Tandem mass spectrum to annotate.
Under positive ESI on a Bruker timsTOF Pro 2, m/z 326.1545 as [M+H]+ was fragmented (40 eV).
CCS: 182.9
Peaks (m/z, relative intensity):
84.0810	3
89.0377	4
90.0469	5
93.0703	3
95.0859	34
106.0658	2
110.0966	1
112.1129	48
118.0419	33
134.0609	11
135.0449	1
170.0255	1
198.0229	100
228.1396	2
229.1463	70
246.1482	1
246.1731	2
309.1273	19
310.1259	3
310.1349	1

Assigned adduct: [M+H]+. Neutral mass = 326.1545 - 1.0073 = 325.1472 Da.
36 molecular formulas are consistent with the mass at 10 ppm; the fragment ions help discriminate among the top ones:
C15H23N3O3S +3.7 ppm, 99%
C16H16FN7 +6.5 ppm, 99%
C9H24N7O2PS +6.9 ppm, 95%
C12H21F2N3O5 +7.1 ppm, 95%
Same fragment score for C15H23N3O3S and C16H16FN7; reported formula C15H23N3O3S (error +3.7 ppm, RDBE 6).
Key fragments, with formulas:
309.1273 C15H21N2O3S+, loss of ammonia (H3N)
229.1463 C15H19NO+, loss of H5N2O2S
198.0229 C8H8NO3S+, loss of C7H16N2
134.0609 C8H8NO+, loss of C7H16N2O2S
112.1129 C7H14N+, loss of C8H10N2O3S
95.0859 C7H11+, loss of C8H13N3O3S
90.0469 C7H6+, loss of C8H18N3O3S
Cleaved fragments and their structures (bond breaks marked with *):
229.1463 *Cc1cccc(C(=O)N2CCCCC2C(*)C)c1
198.0229 *C(=O)c1cccc(CS(N)(=O)=O)c1
90.0469 *Cc1cccc(*)c1
Result: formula C15H23N3O3S, SMILES CC(N)C1CCCCN1C(=O)c1cccc(CS(N)(=O)=O)c1
